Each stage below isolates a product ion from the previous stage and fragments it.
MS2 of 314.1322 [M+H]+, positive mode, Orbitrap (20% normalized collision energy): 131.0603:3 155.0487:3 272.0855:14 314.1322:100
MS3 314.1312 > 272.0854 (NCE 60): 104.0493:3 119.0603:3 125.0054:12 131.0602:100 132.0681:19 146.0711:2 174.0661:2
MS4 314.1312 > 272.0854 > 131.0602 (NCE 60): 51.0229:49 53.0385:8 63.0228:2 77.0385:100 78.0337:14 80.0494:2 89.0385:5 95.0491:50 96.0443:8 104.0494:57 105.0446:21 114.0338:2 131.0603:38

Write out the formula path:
C17H20N3OS+ -(C3H6)-> C14H14N3OS+ -(C6H7NOS)-> C8H7N2+
FORMULA	C17H19N3OS
SMILES	c1cc2c(cc1CNC(=O)c1ccc(C)s1)ncn2C(C)C
NAME	5-METHYL-N-{[1-(PROPAN-2-YL)-1H-1,3-BENZODIAZOL-5-YL]METHYL}THIOPHENE-2-CARBOXAMIDE
